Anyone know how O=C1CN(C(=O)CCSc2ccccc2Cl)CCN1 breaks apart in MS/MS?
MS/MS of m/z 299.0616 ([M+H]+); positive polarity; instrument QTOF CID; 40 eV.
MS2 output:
strong (>30%): 99.0557 [C4H7N2O+] 101.0714 [C4H9N2O+] 136.0347 [C8H8S+] 142.9722 [C6H4ClS+] 155.0822 [C7H11N2O2+]
medium (5-30%): 72.0450 [C3H6NO+] 73.0770 [C3H9N2+] 98.0602 [C5H8NO+] 156.9877 [C7H6ClS+] 171.0036 [C8H8ClS+]
